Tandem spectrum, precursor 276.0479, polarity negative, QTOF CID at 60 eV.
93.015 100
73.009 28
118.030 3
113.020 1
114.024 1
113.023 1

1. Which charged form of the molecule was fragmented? [M-H]-
2. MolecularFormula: C14H9F2NO3
3. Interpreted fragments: 93.015 C6H2F-, 73.009 C6H-
4. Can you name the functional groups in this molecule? carboxylic acid, amide, benzene ring, aryl fluoride
5. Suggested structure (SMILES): c1(F)cccc(F)c1C(=O)Nc1ccc(C(=O)O)cc1
6. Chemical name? 4-(2,6-difluorobenzamido)benzoic acid
